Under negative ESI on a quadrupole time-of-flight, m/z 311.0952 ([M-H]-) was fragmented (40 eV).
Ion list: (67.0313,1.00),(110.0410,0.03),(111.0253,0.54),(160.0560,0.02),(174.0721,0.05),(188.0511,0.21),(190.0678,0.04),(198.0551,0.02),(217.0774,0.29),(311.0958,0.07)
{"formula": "C16H13FN4O2", "smiles": "O=C(NCc1ccnc(Oc2ccc(F)cc2)c1)c1cn[nH]c1"}
